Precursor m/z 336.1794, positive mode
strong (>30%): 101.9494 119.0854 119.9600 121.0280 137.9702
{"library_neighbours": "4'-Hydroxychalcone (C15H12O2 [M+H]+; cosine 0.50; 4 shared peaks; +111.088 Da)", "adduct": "[M+Na]+", "formula": "C17H23N5O", "precursor_ion": "C17H23N5NaO+", "fragments": "119.0854 C9H11+", "groups": "urea; benzene ring; pyrrolidine", "smiles": "Cc1ccc(C2CCN(C(=O)Nc3nc(C)n(C)n3)C2)c(C)c1", "name": "N-(1,5-dimethyl-1H-1,2,4-triazol-3-yl)-3-(2,4-dimethylphenyl)pyrrolidine-1-carboxamide", "instrument": "Orbitrap ID-X", "collision_energy": "60% (normalized)"}
